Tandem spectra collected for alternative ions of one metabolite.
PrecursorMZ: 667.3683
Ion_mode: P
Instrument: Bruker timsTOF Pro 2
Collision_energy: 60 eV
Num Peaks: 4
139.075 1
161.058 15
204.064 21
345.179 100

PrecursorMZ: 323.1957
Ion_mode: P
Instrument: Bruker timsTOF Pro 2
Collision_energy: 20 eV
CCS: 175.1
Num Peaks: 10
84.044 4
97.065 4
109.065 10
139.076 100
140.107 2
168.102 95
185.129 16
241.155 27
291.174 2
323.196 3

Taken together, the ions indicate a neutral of 322.1895 from 667.3683 as [2M+Na]+, 322.1884 from 323.1957 as [M+H]+.
What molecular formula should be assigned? C17H26N2O4. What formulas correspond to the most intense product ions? from the [2M+Na]+ precursor, 345.179 C17H26N2NaO4+; 204.064 C9H11NNaO3+; 161.058 C8H10NaO2+. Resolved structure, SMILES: COCC(NC(=O)N1CCCOC2CCCC21)c1ccc(C)o1.
